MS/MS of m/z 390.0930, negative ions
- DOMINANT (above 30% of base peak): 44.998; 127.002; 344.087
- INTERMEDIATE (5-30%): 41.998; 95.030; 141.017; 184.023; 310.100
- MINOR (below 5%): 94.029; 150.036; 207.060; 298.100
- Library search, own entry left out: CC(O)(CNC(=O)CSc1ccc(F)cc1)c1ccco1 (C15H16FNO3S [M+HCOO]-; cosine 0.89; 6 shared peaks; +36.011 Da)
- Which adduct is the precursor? [M+HCOO]-
- Molecular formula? C17H16FN3O2S
- Ion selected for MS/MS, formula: C18H17FN3O4S-
- Identify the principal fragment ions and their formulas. 344.087 C17H15FN3O2S-, 141.017 C7H6FS-, 127.002 C6H4FS-, 95.030 C6H4F-, 41.998 CNO-
- Diagnostic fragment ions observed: 41.998 = cyanate
- Present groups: amide; thioether; benzene ring; furan; pyrazole; aryl fluoride
- Connectivity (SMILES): c1cc(F)ccc1SCC(=O)NCc1ccc(-c2ccnn2C)o1
- Which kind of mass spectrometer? Orbitrap ID-X
- Which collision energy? NCE 15/20/60 merged
